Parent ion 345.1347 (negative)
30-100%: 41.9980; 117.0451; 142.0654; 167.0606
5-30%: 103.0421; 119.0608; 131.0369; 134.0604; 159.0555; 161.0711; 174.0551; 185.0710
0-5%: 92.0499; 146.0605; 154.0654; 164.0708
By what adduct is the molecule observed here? [M-H]-
Formulas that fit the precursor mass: C20H18N4O2 (-2.9 ppm), C12H25ClF2N4OS (+4.1 ppm), C17H27FO2S2 (-4.8 ppm); 39 CHNOPSFCl formulas within 5 ppm
What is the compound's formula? C20H18N4O2
Characteristic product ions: 41.9980 = cyanate
Functional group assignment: amide, benzene ring, pyridine
Resolved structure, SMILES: N(=Cc1ccc(NC(C)=O)cc1)NC(=O)c1cc2ccccc2nc1C
Which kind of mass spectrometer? Orbitrap ID-X
Collision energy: NCE 60
